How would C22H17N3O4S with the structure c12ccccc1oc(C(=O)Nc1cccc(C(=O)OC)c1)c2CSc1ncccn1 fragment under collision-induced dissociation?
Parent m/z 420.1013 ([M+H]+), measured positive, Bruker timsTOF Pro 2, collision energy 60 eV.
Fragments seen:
248.0712,"0.700"
232.0765,"0.653"
221.0608,"0.242"
220.0765,"1.000"
190.0506,"0.238"
162.0555,"0.358"
132.0449,"0.261"
131.0496,"0.274"
CCS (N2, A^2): 198.1
